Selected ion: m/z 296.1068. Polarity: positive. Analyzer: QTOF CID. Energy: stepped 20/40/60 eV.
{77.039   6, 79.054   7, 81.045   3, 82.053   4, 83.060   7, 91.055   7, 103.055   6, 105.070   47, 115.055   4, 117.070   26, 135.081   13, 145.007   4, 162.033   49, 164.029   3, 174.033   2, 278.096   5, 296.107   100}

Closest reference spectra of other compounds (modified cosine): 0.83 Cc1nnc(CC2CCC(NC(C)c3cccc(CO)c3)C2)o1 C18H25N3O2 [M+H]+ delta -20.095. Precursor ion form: [M+H]+. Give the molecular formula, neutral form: C13H17N3O3S. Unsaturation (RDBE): 7. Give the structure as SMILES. Cn1cnc(S(=O)(=O)NCc2ccc(CCO)cc2)c1.
